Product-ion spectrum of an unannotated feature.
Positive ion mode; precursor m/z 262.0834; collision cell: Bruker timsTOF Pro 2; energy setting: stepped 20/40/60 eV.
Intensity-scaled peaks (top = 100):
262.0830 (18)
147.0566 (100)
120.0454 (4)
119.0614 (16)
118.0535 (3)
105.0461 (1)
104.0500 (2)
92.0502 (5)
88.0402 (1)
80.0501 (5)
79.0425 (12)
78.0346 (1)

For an [M+H]+ ion, the uncharged species has mass 262.0834 - 1.0073 = 261.0761 Da.
Neutral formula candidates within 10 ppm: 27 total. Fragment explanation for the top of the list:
C12H11N3O4 +4.5 ppm, 99%
C10H8FN7O -5.0 ppm, 99%
C10H13F2N3OS +5.3 ppm, 99%
C7H12ClN7O2 +7.7 ppm, 99%
C7H9F2N7O2 -9.4 ppm, 99%
Candidate C12H11N3O4 preferred (+4.5 ppm, RDBE 9); candidates such as C10H8FN7O achieve the same coverage only with more heteroatom kinds.
Candidate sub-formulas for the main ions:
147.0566 C8H7N2O+, loss of C4H5NO3
119.0614 C7H7N2+, loss of C5H5NO4
80.0501 C5H6N+, loss of C7H6N2O4
79.0425 C5H5N+, loss of C7H7N2O4
Bond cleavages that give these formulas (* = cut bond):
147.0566 *c1cc(-c2ccncc2)on1
80.0501 *c1ccncc1
79.0425 *c1ccncc1
So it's CN(CC(=O)O)C(=O)c1cc(-c2ccncc2)on1, which fits C12H11N3O4.
